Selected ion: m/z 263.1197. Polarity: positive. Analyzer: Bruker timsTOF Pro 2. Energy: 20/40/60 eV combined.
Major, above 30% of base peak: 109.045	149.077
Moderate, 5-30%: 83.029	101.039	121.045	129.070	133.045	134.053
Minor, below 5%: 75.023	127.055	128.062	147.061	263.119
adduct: [M+H]+
formula: C14H15FN2O2
smiles: COCc1noc(C2(c3cccc(F)c3)CCC2)n1
